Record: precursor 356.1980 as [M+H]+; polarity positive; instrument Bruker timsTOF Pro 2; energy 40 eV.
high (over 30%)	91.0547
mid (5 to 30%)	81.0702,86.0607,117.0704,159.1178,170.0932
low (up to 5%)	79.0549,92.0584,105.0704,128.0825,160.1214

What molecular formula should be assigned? C20H25N3O3. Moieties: amide, benzene ring, morpholine. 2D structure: Cc1nc(C2CN(C(=O)C3CCC(c4ccccc4)CC3)CCO2)no1. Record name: 2-(5-methyl-1,2,4-oxadiazol-3-yl)-4-(4-phenylcyclohexanecarbonyl)morpholine.
